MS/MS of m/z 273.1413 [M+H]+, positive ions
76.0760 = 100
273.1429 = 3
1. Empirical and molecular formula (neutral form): C13H18F2N2O2
2. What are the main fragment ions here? 76.0760 C3H10NO+
3. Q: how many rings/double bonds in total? 5
4. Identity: 1-[2-(3,4-difluorophenyl)propyl]-3-(1-hydroxypropan-2-yl)urea
5. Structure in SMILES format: CC(CO)NC(=O)NCC(C)c1ccc(F)c(F)c1
6. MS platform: Bruker timsTOF Pro 2
7. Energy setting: 20 eV
8. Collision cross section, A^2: 155.9
